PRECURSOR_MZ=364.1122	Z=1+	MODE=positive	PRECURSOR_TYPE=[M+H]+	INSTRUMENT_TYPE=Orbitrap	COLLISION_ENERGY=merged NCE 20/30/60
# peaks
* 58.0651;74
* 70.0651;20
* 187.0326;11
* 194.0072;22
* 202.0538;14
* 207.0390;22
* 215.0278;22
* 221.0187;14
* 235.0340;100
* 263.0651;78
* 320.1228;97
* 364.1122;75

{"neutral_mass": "363.1053", "candidate_formulas": "C17H18FN3O3S (-1.0 ppm), C13H22F4NO2PS (+1.2 ppm), C12H21F4N3OS2 (-3.6 ppm), C17H21ClF3NS (+3.8 ppm); 53 CHNOPSFCl formulas within 5 ppm", "formula": "C17H18FN3O3S", "precursor_ion": "C17H19FN3O3S+", "fragments": "320.1228 C16H19FN3OS+, 263.0651 C13H12FN2OS+, 235.0340 C11H8FN2OS+", "name": "Rufloxacin", "smiles": "CN1CCN(c2c(F)cc3c(=O)c(C(=O)O)cn4c3c2SCC4)CC1"}
